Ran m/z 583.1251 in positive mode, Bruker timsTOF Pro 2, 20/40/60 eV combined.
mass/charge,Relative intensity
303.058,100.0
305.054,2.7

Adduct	[2M+Na]+
Formula	C13H13FN2O2S
Precursor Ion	C26H26F2N4NaO4S2+
Rdbe	8
